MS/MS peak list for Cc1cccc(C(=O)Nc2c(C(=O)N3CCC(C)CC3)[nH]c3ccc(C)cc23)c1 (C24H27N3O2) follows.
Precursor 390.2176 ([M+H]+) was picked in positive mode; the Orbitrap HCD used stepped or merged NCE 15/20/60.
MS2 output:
91.0538 (57), 100.1116 (999), 109.0644 (60), 119.0488 (564), 143.0601 (88), 199.0501 (357), 263.1178 (57), 291.1127 (632), 390.2180 (25)
